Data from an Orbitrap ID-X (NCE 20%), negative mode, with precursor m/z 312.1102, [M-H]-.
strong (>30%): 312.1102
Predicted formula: C15H15N5O3
